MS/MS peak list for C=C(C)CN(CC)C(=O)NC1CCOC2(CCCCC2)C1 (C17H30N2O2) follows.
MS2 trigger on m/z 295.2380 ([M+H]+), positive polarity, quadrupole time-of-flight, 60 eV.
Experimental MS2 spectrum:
Abundant (>30%): 100.113 [C6H14N+] / 98.061 [C5H8NO+] / 77.040 [C6H5+] / 91.055 [C7H7+] / 81.071 [C6H9+] / 79.055 [C6H7+] / 93.070 [C7H9+] | Less abundant (5-30%): 126.092 [C7H12NO+] / 70.066 [C4H8N+] / 98.097 [C6H12N+] / 67.055 [C5H7+] / 107.086 [C8H11+] / 105.071 [C8H9+] / 72.082 [C4H10N+] / 85.090 [C5H11N+] / 80.050 [C5H6N+] / 65.039 [C5H5+] | Low abundance (<5%): 108.081 [C7H10N+] / 83.050 [C5H7O+] / 71.049 [C4H7O+]
